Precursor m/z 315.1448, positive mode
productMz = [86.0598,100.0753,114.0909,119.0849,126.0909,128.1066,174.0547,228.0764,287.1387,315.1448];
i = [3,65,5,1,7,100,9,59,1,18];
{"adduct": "[M+H]+", "neutral_mass": "314.1379", "formula": "C16H18N4O3", "fragments": "228.0764 C12H10N3O2+; 128.1066 C7H14NO+; 126.0909 C7H12NO+; 114.0909 C6H12NO+; 100.0753 C5H10NO+", "diagnostic_ions": "100.0753 = methylene-morpholinium", "rdbe": "10", "name": "1-[3-(4-morpholinyl)propyl]chromeno[3,4-d][1,2,3]triazol-4(1H)-one", "smiles": "c1ccc2c(c1)oc(=O)c1nnn(CCCN3CCOCC3)c12", "instrument": "Orbitrap ID-X", "collision_energy": "30% (normalized)"}
